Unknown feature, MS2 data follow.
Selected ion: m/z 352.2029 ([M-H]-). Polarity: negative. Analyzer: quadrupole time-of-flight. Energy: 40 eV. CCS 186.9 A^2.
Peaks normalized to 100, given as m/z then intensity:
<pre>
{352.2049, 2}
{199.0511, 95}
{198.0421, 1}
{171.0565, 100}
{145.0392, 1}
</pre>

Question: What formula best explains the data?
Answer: C21H27N3O2
Question: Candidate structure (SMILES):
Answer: O=C(CCc1nc2ccccc2c(=O)[nH]1)N1CCCC1CC1CCCC1
